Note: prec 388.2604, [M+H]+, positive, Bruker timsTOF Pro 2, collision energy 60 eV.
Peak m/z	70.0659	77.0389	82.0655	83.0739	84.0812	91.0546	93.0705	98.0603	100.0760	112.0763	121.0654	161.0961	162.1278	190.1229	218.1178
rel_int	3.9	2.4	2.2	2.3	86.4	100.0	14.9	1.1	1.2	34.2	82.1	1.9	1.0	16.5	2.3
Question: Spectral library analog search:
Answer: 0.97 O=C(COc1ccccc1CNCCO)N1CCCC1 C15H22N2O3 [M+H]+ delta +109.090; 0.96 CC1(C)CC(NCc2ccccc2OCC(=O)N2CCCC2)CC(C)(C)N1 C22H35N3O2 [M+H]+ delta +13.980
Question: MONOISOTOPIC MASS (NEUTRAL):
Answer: 387.2522
Question: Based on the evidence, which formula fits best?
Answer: C22H33N3O3
Question: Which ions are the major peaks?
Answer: 190.1229 C12H16NO+, 121.0654 C8H9O+, 112.0763 C6H10NO+, 93.0705 C7H9+, 91.0546 C7H7+, 84.0812 C5H10N+, 70.0659 C4H8N+
Question: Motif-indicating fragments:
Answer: 91.0546 = benzyl/tropylium; 77.0389 = phenyl; 70.0659 = pyrrolinium (proline/pyrrolidine immonium)
Question: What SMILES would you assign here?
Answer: CC1C(N2CCOCC2)CCN1Cc1ccccc1OCC(=O)N1CCCC1
